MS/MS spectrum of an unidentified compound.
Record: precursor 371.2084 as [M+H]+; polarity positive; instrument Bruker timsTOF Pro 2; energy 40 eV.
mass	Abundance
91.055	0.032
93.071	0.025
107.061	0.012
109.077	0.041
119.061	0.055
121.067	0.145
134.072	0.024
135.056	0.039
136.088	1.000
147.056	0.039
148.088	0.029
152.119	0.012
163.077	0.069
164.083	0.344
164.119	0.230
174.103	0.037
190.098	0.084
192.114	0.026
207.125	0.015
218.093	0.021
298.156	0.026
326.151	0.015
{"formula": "C20H26N4O3", "smiles": "Cc1ccc(OCCC(=O)N2CCc3c(cnn3C)C2C(=O)N(C)C)cc1", "name": "N,N,1-trimethyl-5-[3-(4-methylphenoxy)propanoyl]-1H,4H,5H,6H,7H-pyrazolo[4,3-c]pyridine-4-carboxamide"}
